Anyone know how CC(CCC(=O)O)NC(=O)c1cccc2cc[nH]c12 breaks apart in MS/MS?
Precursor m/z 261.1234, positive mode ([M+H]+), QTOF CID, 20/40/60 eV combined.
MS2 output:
m/z 89.039 (19) / 100.076 (8) (C5H10NO+) / 116.050 (73) (C8H6N+) / 144.045 (100) (C9H6NO+)
